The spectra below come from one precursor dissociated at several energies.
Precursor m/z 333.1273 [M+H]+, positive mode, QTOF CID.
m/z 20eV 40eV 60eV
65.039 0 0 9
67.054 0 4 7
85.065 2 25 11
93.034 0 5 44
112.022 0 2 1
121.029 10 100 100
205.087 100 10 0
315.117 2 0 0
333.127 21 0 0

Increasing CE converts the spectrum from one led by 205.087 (C12H13O3+) to one led by 121.029 (C7H5O2+).
FORMULA: C17H20N2O3S
SMILES: O=C(NCCc1cscn1)c1ccc(OCC2CCCO2)cc1
